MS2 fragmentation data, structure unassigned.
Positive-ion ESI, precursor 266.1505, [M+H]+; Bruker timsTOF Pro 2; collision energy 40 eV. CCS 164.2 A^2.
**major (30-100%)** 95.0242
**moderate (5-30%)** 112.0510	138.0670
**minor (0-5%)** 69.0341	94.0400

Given [M+H]+, one obtains M = 266.1505 - 1.0073 = 265.1432 Da.
10 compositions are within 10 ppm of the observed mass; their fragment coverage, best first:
C13H19N3O3 +2.2 ppm, 100%
C11H24NO4P -4.0 ppm, 100%
C12H24ClNO3 -4.7 ppm, 92%
C11H16FN7 -7.2 ppm, 90%
Result: C13H19N3O3 (+2.2 ppm, RDBE 6). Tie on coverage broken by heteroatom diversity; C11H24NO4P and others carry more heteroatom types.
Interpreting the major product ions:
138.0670 C6H8N3O+, loss of C7H12O2
112.0510 C4H6N3O+, loss of C9H14O2
95.0242 C4H3N2O+, loss of C9H17NO2
Substructure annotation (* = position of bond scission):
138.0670 *C(C)NC(=O)c1ccnn1*
112.0510 *NC(=O)c1ccnn1*
95.0242 *C(=O)c1ccnn1*
All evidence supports C13H19N3O3 with the connectivity CC(CC(=O)O)NC(=O)c1ccnn1CC1CCC1.
Note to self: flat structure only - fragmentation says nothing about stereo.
